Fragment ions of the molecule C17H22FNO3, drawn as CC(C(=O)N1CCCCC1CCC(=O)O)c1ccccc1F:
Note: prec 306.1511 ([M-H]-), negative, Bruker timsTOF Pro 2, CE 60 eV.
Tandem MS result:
mz = { 156.1035, 144.0458, 146.0633, 110.0969, 131.0363, 158.0612, 146.0606, 136.0770, 138.0906, 130.0683, 144.0495, 128.0499, 134.0597, 138.0952, 158.0649, 182.0575 };
intensity = { 100, 42, 37, 31, 29, 20, 18, 17, 13, 12, 11, 9, 9, 9, 9, 7 };
annotation = ["C8H14NO2-", "C9H6NO-", "", "C7H12N-", "C8H5NO-", "C10H8NO-", "C9H8NO-", "C8H10NO-", "", "", "", "C9H6N-", "C8H8NO-", "", "", ""]
Collision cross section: 172.6
